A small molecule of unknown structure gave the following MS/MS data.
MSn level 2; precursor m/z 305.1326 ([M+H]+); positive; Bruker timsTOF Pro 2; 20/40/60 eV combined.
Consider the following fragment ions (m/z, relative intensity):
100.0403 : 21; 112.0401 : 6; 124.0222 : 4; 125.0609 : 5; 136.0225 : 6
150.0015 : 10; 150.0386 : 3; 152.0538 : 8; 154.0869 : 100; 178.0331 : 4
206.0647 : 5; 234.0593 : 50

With [M+H]+ as the ion type, we get M = 305.1326 - 1.0073 = 304.1253.
10 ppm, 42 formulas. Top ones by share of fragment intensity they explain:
C13H21FN2O3S -1.2 ppm, 69%
C7H22FN6O2PS +2.2 ppm, 66%
C16H20N2O2S +2.5 ppm, 100%
C11H21ClN6S +5.4 ppm, 83%
C13H18F2N2O4 +6.1 ppm, 82%
For C16H20N2O2S, m/z 100.0403 corresponds to C4H6NO2+; C11H21ClN6S offers no such fragment.
Fragment-based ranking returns C16H20N2O2S; error = +2.5 ppm, RDBE = 8.
Consistent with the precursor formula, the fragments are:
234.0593 C12H12NO2S+, loss of C4H9N
206.0647 C11H12NOS+, loss of C5H9NO
154.0869 C8H12NO2+, loss of C8H9NS
152.0538 C8H10NS+, loss of C8H11NO2
150.0015 C7H4NOS+, loss of C9H17NO
136.0225 C7H6NS+, loss of C9H15NO2
125.0609 C7H9O2+, loss of C9H12N2S
112.0401 C5H6NO2+, loss of C11H15NS
100.0403 C4H6NO2+, loss of C12H15NS
Fragment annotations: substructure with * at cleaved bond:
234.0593 *C(=O)CCC(=O)N1CCSc2ccccc21
206.0647 *CCC(=O)N1CCSc2ccccc21
154.0869 *C(=O)CCC(=O)NCC1CC1
152.0538 *N1CCSc2ccccc21
In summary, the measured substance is C1CN(C(=O)CCC(=O)NCC2CC2)c2ccccc2S1, of composition C16H20N2O2S.
